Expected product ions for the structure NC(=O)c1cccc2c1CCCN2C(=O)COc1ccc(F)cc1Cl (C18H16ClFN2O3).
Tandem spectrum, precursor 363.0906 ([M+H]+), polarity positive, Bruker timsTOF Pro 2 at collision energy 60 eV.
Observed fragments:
91.055 8
115.055 8
116.061 5
117.058 9
117.071 5
118.066 34
130.066 23
131.074 35
132.045 5
132.082 31
133.053 12
144.082 6
146.060 28
146.097 2
158.061 8
172.076 8
173.072 7
174.092 100
200.071 7
217.098 9
Collision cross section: 183.0
